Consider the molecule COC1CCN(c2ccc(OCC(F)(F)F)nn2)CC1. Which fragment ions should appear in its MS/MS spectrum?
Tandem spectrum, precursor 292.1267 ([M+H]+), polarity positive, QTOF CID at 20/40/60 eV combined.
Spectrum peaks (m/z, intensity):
major (30-100%)	206.0540 / 260.1008 / 292.1274
moderate (5-30%)	79.0297 / 122.0355 / 232.0694
minor (0-5%)	106.0404 / 121.0601 / 148.0512 / 149.0586 / 177.0899 / 179.0431 / 218.0541
CCS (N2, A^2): 164.8
